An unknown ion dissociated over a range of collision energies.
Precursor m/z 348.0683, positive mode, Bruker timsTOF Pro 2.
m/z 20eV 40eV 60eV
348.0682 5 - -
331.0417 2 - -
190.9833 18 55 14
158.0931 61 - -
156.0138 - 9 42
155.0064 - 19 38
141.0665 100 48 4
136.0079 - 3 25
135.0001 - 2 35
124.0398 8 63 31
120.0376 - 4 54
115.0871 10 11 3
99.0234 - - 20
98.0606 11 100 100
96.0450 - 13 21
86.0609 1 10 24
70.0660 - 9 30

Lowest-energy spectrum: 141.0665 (C6H9N2O2+) on top. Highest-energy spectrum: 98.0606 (C5H8NO+) on top.
ADDUCT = [M+H]+
FORMULA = C14H16Cl2FN3O2
SMILES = CC(NC(=O)N1CCC(C(N)=O)C1)c1cc(F)c(Cl)cc1Cl
